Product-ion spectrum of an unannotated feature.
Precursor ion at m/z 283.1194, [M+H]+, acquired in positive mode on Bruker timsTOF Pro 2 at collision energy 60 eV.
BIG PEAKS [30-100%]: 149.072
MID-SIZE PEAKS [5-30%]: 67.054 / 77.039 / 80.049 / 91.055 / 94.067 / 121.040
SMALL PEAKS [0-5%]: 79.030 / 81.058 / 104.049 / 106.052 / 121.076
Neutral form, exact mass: 282.1117. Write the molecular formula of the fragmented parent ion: C15H15N4O2+. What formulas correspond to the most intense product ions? 149.072 C8H9N2O+, 121.076 C7H9N2+, 121.040 C6H5N2O+, 104.049 C7H6N+, 94.067 C6H8N+, 80.049 C5H6N+, 77.039 C6H5+, 67.054 C5H7+. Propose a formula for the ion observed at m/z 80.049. C5H6N+. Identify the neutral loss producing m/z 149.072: C7H6N2O. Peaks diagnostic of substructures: 77.039 = phenyl. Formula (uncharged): C15H14N4O2. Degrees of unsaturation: 11. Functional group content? amide, phenol, nitrile, benzene ring, pyrazole. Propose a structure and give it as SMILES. N#Cc1ccc(O)c(NC(=O)c2[nH]nc3c2CCCC3)c1.
